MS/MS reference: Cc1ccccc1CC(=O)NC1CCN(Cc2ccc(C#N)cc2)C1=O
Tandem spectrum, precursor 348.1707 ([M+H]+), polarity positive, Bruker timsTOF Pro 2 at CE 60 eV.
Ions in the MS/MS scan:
30-100% at m/z 105.071 [C8H9+],116.050 [C8H6N+].
5-30% at m/z 77.040 [C6H5+],79.055 [C6H7+],89.039 [C7H5+],103.055 [C8H7+],145.077 [C9H9N2+].
